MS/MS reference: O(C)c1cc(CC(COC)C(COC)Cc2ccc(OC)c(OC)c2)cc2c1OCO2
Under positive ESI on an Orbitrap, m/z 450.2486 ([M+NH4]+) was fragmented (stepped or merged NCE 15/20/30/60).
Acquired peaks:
strong (>30%): 369.1700 [C22H25O5+] 151.0755 [C9H11O2+] 177.0914 [C11H13O2+] 165.0549 [C9H9O3+]
medium (5-30%): 163.0756 [C10H11O2+] 175.0758 [C11H11O2+] 165.0912 [C10H13O2+] 146.0726 [C10H10O+] 339.1595 [C21H23O4+] 107.0490 [C7H7O+] 354.1470 131.0491 [C9H7O+] 103.0541 [C8H7+] 193.0864 [C11H13O3+]
weak (<5%): 121.0648 [C8H9O+] 351.1596 [C22H23O4+] 91.0541 [C7H7+] 133.0648 [C9H9O+] 136.0519 [C8H8O2+] 189.0914 [C12H13O2+]
